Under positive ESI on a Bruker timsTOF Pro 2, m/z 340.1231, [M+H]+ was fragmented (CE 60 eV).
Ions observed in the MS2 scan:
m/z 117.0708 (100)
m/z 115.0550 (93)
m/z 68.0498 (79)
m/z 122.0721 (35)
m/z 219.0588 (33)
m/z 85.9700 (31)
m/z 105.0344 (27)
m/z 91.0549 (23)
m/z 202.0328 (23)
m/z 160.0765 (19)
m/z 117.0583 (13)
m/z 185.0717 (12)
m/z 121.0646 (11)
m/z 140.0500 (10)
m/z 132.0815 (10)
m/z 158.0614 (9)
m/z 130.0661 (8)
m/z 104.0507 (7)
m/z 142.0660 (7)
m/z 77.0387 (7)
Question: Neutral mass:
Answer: 339.1154
Question: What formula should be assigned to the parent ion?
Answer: C17H18N5OS+
Question: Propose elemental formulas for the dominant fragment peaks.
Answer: 219.0588 C11H11N2OS+; 202.0328 C11H8NOS+; 185.0717 C11H9N2O+; 122.0721 C6H8N3+; 77.0387 C6H5+
Question: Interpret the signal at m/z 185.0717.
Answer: C11H9N2O+
Question: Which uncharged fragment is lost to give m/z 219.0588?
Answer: C6H7N3
Question: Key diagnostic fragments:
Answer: 77.0387 = phenyl
Question: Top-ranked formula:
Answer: C17H17N5OS
Question: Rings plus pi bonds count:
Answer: 12
Question: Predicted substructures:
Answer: thioether, benzene ring, pyrimidine
Question: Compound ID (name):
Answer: 2-{[(3-cyclopropyl-1H-1,2,4-triazol-5-yl)methyl]sulfanyl}-5-methyl-6-phenyl-1,4-dihydropyrimidin-4-one
Question: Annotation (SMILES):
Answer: n1c(C2CC2)n[nH]c1CSc1nc(=O)c(C)c(-c2ccccc2)[nH]1
